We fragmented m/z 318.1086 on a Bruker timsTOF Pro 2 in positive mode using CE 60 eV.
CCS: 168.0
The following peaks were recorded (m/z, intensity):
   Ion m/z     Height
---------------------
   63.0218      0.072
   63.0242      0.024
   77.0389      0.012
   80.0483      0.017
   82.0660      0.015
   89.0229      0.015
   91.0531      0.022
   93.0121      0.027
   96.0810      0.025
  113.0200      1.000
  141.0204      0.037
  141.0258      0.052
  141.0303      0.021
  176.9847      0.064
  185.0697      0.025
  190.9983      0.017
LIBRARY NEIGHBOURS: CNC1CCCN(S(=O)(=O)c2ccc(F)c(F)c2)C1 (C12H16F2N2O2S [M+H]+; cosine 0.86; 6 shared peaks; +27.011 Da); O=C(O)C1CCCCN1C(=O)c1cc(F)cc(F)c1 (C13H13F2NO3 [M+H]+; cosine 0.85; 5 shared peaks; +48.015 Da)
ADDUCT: [M+NH4]+
CANDIDATE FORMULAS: C13H14F2N2O2S (+1.2 ppm), C15H15ClF2O2 (+6.4 ppm), C7H17ClN6O3S (-7.9 ppm); 51 CHNOPSFCl formulas within 10 ppm
FORMULA: C13H14F2N2O2S
SMILES: c1ccc(F)c(F)c1S(=O)(=O)N(CCC#N)CC1CC1
